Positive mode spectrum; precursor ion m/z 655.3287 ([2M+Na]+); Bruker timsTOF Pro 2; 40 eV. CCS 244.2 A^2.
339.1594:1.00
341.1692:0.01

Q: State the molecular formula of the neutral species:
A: C17H21FN4O
Q: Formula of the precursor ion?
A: C34H42F2N8NaO2+
Q: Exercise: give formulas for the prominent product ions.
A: 339.1594 C17H21FN4NaO+
